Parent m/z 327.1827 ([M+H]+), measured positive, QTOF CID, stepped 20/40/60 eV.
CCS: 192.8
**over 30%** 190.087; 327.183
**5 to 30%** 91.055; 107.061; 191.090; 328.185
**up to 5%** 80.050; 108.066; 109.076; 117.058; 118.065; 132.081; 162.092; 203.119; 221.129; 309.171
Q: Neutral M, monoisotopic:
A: 326.1743
Q: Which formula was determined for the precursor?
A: C18H23N4O2+
Q: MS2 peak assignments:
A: 190.087 C11H12NO2+, 118.065 C8H8N+, 107.061 C6H7N2+, 80.050 C5H6N+
Q: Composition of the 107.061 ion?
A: C6H7N2+
Q: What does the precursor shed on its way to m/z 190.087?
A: C7H11N3
Q: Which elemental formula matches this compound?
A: C18H22N4O2
Q: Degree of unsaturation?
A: 10
Q: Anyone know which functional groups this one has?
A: amide; aniline nitrogen; benzene ring; pyridine; morpholine
Q: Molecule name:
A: N-[(6-aminopyridin-3-yl)methyl]-N-methyl-4-(morpholin-4-yl)benzamide
Q: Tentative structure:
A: n1cc(CN(C)C(=O)c2ccc(N3CCOCC3)cc2)ccc1N
